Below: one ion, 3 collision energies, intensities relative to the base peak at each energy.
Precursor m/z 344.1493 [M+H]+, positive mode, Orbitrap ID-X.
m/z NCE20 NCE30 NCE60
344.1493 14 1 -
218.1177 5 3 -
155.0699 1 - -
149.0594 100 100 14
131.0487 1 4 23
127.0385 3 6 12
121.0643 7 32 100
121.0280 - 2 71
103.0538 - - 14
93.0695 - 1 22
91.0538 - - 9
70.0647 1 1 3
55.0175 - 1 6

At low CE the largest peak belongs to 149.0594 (C9H9O2+); by high CE, 121.0643 (C8H9O+) is largest.
1. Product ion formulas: 149.0594 C9H9O2+; 131.0487 C9H7O+; 127.0385 C6H7O3+; 121.0643 C8H9O+; 121.0280 C7H5O2+; 103.0538 C8H7+; 93.0695 C7H9+
2. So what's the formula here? C19H21NO5
3. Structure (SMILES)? CCOc1ccccc1C(=O)N1CCC(Oc2cc(C)oc(=O)c2)C1
